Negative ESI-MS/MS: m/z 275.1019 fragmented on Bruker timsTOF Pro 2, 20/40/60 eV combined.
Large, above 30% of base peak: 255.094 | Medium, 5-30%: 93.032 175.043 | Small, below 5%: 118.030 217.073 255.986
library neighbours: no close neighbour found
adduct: [M-H]-
formula: C12H15F3N2O2
neutral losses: FH (hydrogen fluoride) to 255.094
smiles: CCC(Nc1cccc(OCC(F)(F)F)c1)C(N)=O
